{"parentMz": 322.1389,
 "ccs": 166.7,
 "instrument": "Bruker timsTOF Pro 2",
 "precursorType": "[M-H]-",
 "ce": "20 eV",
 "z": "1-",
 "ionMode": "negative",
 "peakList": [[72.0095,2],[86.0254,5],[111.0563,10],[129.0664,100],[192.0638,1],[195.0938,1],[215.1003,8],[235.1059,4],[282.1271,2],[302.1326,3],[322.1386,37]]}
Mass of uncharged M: 323.1457. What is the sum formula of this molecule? C13H20F3N3O3. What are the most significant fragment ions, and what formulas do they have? 215.1003 C10H13F2N2O-; 129.0664 C5H9N2O2-; 111.0563 C5H7N2O-. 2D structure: NC(=O)C1CN(C(=O)NC(C2CCCC2)C(F)(F)F)CCO1.
